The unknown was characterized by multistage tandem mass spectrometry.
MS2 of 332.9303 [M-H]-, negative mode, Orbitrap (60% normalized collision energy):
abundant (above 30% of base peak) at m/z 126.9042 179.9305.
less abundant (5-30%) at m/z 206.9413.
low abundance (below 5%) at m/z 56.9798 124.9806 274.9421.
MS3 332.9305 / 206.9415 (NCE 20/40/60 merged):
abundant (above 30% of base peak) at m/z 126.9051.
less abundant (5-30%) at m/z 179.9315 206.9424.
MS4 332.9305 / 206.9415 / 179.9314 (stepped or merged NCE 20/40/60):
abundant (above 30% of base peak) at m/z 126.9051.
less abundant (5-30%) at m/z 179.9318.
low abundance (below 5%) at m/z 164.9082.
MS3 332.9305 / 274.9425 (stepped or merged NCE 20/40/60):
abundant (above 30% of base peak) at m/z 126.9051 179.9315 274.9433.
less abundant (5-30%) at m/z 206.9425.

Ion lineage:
C8H6IN4OS-, minus C4H2N2OS gives C4H4IN2-, minus CHN gives C3H3IN-
C8H6IN4OS-, minus C2H2S gives C6H4IN4O-
FORMULA	C8H7IN4OS
SMILES	Cn1ncc(I)c1C(=O)Nc1nccs1
